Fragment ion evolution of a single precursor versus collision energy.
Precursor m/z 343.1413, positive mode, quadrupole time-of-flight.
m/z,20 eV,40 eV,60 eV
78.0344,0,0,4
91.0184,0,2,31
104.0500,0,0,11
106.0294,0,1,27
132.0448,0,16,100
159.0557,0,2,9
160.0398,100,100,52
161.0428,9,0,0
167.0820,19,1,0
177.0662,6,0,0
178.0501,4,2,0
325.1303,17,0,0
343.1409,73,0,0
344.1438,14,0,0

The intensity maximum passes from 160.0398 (C9H6NO2+) at low energy to 132.0448 (C8H6NO+) at high energy.
Which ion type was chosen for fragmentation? [M+H]+. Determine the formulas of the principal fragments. 325.1303 C17H17N4O3+; 167.0820 C8H11N2O2+; 160.0398 C9H6NO2+; 132.0448 C8H6NO+; 106.0294 C6H4NO+; 104.0500 C7H6N+. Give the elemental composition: C17H18N4O4. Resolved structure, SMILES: Cc1nc2c(C(=O)NC3COCC3Oc3cnn(C)c3)cccc2o1.
